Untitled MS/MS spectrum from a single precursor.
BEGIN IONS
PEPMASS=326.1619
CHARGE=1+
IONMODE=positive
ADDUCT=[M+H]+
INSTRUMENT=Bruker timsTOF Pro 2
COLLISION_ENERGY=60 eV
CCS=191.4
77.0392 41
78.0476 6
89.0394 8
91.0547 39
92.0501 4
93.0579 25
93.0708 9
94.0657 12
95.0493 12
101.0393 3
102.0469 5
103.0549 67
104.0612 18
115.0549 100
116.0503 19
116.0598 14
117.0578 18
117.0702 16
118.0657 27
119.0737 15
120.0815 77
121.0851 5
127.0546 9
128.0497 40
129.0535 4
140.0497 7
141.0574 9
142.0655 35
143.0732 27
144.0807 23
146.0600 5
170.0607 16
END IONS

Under [M+H]+, neutral M equals 326.1619 - 1.0073 = 325.1546 Da.
Even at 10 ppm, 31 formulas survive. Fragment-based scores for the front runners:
C17H19N5O2 +2.3 ppm, 95%
C12H20ClN9 +4.9 ppm, 93%
C12H17F2N9 -8.8 ppm, 94%
C15H18F3N5 +9.8 ppm, 94%
C17H19N5O2 and C12H17F2N9 tie on the fragments. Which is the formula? C17H19N5O2 (+2.3 ppm, RDBE 11).
The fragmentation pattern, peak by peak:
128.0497 C9H6N+, loss of C8H14N4O2
120.0815 C8H10N+, loss of C9H10N4O2
103.0549 C8H7+, loss of C9H13N5O2
91.0547 C7H7+, loss of C10H13N5O2; benzyl/tropylium
77.0392 C6H5+, loss of C11H15N5O2; phenyl
Structural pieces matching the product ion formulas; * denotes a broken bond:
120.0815 *NC(C)c1ccc(*)cc1
103.0549 *c1ccc(C(*)C)cc1
77.0392 *c1ccc(*)cc1
We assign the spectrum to 1-(4-{1-[(cyclopent-1-en-1-yl)formamido]ethyl}phenyl)-1H-1,2,3-triazole-4-carboxamide, formula C17H19N5O2, SMILES CC(NC(=O)C1=CCCC1)c1ccc(-n2cc(C(N)=O)nn2)cc1.
